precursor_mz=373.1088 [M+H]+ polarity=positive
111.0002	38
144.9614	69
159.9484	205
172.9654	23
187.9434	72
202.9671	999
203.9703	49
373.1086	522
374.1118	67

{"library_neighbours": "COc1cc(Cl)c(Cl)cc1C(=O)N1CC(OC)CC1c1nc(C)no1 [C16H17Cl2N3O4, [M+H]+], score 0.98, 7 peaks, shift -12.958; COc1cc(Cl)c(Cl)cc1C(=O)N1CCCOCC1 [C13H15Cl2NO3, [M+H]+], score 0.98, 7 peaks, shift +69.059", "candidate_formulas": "C9H22ClN8O2PS (+0.7 ppm), C12H19ClF2N4O5 (+0.9 ppm), C11H11F3N10O2 (-0.9 ppm), C17H22Cl2N2O3 (+2.1 ppm); 139 CHNOPSFCl formulas within 10 ppm", "formula": "C17H22Cl2N2O3", "fragments": "202.9671 C8H5Cl2O2+; 187.9434 C7H2Cl2O2+; 159.9484 C6H2Cl2O+; 144.9614 C6H3Cl2+; 111.0002 C6H4Cl+", "name": "1-(4,5-dichloro-2-methoxybenzoyl)-4-(oxan-4-yl)piperazine", "smiles": "COc1cc(Cl)c(Cl)cc1C(=O)N1CCN(C2CCOCC2)CC1", "instrument": "Bruker timsTOF Pro 2", "collision_energy": "20/40/60 eV combined", "ccs": "190.1"}
